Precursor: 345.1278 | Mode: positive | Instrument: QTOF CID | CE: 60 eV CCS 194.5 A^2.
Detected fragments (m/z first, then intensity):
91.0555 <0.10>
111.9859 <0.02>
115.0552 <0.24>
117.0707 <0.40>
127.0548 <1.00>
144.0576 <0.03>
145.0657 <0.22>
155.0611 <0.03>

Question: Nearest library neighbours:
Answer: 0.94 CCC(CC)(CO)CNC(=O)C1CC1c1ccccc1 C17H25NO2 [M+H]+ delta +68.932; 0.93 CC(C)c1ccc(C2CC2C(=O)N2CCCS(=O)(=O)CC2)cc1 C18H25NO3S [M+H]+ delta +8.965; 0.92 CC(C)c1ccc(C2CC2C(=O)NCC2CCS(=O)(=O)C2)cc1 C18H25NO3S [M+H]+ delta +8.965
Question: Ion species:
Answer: [M+H]+
Question: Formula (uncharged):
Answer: C18H20N2O3S
Question: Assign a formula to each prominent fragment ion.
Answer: 145.0657 C10H9O+; 127.0548 C10H7+; 117.0707 C9H9+; 115.0552 C9H7+; 91.0555 C7H7+
Question: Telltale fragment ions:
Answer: 91.0555 = benzyl/tropylium
Question: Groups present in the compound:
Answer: carboxylic acid; amide; benzene ring; thiazole
Question: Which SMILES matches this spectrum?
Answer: CC(C)c1ccc(C2CC2C(=O)NCc2nc(C(=O)O)cs2)cc1
Question: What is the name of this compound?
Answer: 2-[({2-[4-(propan-2-yl)phenyl]cyclopropyl}formamido)methyl]-1,3-thiazole-4-carboxylic acid
